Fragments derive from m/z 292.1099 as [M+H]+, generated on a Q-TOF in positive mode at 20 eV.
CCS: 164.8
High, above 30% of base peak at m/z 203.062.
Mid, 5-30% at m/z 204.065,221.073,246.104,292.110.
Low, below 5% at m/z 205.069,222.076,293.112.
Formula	C14H14FN3O3
Smiles	Cc1cc(F)ccc1-n1ccc(C(=O)N(C)CC(=O)O)n1
Name	2-{1-[1-(4-fluoro-2-methylphenyl)-1H-pyrazol-3-yl]-N-methylformamido}acetic acid
